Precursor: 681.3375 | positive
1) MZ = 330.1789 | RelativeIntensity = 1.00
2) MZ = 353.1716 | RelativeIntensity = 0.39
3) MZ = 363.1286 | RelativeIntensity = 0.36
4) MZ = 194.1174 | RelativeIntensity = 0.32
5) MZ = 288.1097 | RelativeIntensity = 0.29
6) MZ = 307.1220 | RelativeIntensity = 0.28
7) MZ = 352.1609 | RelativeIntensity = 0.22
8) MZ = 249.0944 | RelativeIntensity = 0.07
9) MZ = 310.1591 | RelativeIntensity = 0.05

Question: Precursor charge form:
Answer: [2M+Na]+
Question: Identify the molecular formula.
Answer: C18H23N3O3
Question: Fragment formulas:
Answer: 194.1174 C11H16NO2+
Question: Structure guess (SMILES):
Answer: COc1cc2c(cc1OC)CN(C(=O)Cc1cn(C)nc1C)CC2
Question: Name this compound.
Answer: 1-(6,7-dimethoxy-1,2,3,4-tetrahydroisoquinolin-2-yl)-2-(1,3-dimethyl-1H-pyrazol-4-yl)ethan-1-one
Question: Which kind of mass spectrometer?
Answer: Bruker timsTOF Pro 2
Question: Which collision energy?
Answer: 60 eV
Question: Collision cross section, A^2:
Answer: 256.7
